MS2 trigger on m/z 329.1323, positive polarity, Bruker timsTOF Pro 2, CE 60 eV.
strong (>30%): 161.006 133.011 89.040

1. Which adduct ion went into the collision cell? [M+H]+
2. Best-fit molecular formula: C18H20N2O2S
3. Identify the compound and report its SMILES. O=C(c1cc2ccccc2s1)N1CCC(N2CCCC2=O)CC1
